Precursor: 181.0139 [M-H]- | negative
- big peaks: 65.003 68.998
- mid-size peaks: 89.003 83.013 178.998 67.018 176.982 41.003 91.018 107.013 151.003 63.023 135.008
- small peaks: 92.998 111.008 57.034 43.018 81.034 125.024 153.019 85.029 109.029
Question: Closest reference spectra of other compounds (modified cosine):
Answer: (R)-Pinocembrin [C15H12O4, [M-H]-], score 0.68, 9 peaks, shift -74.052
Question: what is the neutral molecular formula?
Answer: C8H6O5
Question: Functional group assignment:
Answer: aldehyde; phenol; benzene ring
Question: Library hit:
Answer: 2,4,6-Trihydroxyisophthalaldehyde
Question: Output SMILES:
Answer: O=Cc1c(O)cc(O)c(C=O)c1O
Question: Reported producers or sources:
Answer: Eucalyptus globulus, Bruguiera sexangula and 1 more
Question: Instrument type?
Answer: Orbitrap ID-X
Question: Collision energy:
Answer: NCE 60
